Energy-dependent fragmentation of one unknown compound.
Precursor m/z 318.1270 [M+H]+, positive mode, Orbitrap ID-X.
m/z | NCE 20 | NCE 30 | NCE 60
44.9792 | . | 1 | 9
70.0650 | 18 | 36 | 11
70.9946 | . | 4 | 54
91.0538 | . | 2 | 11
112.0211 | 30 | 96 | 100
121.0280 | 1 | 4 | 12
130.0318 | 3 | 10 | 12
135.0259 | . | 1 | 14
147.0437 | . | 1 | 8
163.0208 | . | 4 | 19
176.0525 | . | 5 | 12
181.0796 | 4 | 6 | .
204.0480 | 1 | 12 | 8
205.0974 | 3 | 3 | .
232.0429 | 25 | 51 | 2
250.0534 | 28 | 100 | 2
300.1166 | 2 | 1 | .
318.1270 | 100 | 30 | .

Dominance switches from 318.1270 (C16H20N3O2S+) to 112.0211 (C5H6NS+) across the collision energy range.
fragments: 232.0429 C12H10NO2S+; 204.0480 C11H10NOS+; 176.0525 C10H10NS+; 130.0318 C5H8NOS+; 121.0280 C7H5O2+; 112.0211 C5H6NS+; 91.0538 C7H7+; 70.0650 C4H8N+
formula: C16H19N3O2S
smiles: Cc1nc(COc2cccc(C(=O)NC3CCNC3)c2)cs1
